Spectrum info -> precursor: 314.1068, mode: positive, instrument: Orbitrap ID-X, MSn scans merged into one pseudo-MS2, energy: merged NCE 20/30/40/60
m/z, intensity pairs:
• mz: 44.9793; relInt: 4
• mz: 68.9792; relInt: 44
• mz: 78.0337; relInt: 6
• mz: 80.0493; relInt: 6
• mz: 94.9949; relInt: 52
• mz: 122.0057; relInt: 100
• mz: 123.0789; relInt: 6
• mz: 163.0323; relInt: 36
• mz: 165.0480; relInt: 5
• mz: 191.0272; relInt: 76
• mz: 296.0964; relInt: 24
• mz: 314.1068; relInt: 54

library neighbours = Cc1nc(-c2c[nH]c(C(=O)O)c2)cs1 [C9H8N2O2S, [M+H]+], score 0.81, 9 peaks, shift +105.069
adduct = [M+H]+
formula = C15H15N5OS
neutral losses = H2O (water) to 296.0964
groups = amide; thiophene; pyrazole; pyrimidine
smiles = Cc1cc(CNC(=O)c2cc(-c3cccs3)nn2C)ncn1
